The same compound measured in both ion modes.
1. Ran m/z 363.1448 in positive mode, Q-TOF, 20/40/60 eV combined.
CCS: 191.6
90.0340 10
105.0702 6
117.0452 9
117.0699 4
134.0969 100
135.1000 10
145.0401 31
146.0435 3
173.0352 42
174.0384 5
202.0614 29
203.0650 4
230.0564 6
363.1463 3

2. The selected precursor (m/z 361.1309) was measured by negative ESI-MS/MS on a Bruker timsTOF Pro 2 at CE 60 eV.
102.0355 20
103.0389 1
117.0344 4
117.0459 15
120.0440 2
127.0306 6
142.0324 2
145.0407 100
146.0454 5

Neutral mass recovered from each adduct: 362.1375 from 363.1448 as [M+H]+; 362.1382 from 361.1309 as [M-H]-.
FORMULA	C20H18N4O3
FRAGMENTS	from the [M-H]- precursor, 145.0407 C8H5N2O-; 127.0306 C8H3N2-; 117.0459 C7H5N2-; 117.0344 C8H5O-; 102.0355 C7H4N-
SMILES	O=C(NCC(=O)N1CCc2ccccc2C1)c1n[nH]c(=O)c2ccccc12
NAME	4-oxo-N-[2-oxo-2-(1,2,3,4-tetrahydroisoquinolin-2-yl)ethyl]-3,4-dihydrophthalazine-1-carboxamide
